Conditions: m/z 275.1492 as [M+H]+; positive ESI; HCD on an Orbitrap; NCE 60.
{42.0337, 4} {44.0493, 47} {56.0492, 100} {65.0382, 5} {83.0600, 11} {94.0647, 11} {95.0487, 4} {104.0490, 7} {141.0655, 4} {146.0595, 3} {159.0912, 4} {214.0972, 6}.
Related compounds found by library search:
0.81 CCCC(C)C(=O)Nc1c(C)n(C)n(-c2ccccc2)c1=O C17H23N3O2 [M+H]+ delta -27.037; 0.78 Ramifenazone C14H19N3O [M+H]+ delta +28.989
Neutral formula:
C14H18N4O2
Determine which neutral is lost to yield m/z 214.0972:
C2H7NO
What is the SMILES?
CNCC(=O)Nc1c(C)n(C)n(-c2ccccc2)c1=O
